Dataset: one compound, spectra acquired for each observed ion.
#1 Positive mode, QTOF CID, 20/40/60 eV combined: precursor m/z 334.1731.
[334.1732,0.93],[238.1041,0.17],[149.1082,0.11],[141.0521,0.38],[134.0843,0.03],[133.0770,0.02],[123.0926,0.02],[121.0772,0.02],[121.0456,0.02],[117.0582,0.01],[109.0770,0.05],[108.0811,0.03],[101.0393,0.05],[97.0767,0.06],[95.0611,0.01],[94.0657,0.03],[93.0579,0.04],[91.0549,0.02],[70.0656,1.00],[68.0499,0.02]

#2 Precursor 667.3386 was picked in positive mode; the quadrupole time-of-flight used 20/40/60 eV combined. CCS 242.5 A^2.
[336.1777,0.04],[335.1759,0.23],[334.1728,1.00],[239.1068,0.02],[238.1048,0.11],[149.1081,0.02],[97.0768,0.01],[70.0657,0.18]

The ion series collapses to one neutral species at 333.1658 from 334.1731 as [M+H]+, 333.1657 from 667.3386 as [2M+H]+.
Formula: C18H21F2N3O. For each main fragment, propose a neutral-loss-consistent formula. from the [M+H]+ precursor, 238.1041 C13H14F2NO+, 141.0521 C8H7F2+, 97.0767 C5H9N2+, 70.0656 C4H8N+. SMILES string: Cc1cc(F)c(CC(=O)N2CCCC2c2c(C)n[nH]c2C)cc1F. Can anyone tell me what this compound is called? 2-(2,5-difluoro-4-methylphenyl)-1-[2-(3,5-dimethyl-1H-pyrazol-4-yl)pyrrolidin-1-yl]ethan-1-one.
